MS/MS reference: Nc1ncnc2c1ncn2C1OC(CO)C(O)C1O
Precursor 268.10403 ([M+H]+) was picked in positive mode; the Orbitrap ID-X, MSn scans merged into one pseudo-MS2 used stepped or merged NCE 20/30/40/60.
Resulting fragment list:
# FAINT
55.02901, 65.01329, 94.03986, 268.10353 [C10H14N5O4+]
# MODERATE
67.02894, 92.02419, 119.03509 [C5H3N4+], 137.04566
# INTENSE
136.06153 [C5H6N5+]
